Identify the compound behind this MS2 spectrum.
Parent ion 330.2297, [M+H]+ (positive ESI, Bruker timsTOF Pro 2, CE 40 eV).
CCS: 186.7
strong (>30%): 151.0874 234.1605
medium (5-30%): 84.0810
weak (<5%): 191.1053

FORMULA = C18H27N5O
SMILES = Cc1cc(C)n(CC2CCCN2C(=O)c2cc(CC(C)C)n[nH]2)n1
